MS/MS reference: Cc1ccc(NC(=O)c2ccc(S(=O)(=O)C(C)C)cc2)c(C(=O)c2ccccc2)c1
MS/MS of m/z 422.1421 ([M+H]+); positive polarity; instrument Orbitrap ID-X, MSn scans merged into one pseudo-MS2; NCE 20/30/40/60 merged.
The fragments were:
50.015=4.5
51.023=10.5
65.038=32.9
76.031=12.0 C6H4+
77.039=9.7 C6H5+
92.026=2.7
93.033=4.6
95.049=4.2
104.026=21.6 C7H4O+
105.033=18.9 C7H5O+
111.044=11.0
121.028=100.0
168.995=48.0 C7H5O3S+
211.042=53.2 C10H11O3S+
404.132=7.1 C24H22NO3S+
422.142=5.6 C24H24NO4S+
